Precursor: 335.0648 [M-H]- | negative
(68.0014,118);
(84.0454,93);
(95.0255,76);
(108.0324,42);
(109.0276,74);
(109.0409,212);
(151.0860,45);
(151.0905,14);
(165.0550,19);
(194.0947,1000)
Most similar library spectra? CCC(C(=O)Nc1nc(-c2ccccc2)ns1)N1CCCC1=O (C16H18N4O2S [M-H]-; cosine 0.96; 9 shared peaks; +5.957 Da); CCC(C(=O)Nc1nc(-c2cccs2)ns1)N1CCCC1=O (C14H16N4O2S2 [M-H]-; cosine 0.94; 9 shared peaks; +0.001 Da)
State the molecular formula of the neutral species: C14H16N4O2S2
Fragmentation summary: 151.0860 C8H11N2O-; 109.0409 C5H5N2O-; 109.0276 C6H5O2-; 108.0324 C5H4N2O-; 84.0454 C4H6NO-
Identify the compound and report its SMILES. CCC(C(=O)Nc1nc(-c2ccsc2)ns1)N1CCCC1=O
Instrument: Bruker timsTOF Pro 2
CE: 60 eV
CCS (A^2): 182.2
